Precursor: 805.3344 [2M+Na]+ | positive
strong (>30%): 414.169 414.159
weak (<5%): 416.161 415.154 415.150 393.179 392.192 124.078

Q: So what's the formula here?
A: C23H25N3OS
Q: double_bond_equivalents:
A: 13
Q: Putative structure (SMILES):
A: c1(-c2ncc(C(=O)NC3CCN(c4ccccc4)CC3)s2)ccc(C)cc1C
Q: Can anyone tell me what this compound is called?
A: 2-(2,4-dimethylphenyl)-N-(1-phenylpiperidin-4-yl)-1,3-thiazole-5-carboxamide
Q: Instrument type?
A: Bruker timsTOF Pro 2
Q: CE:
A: 20/40/60 eV combined
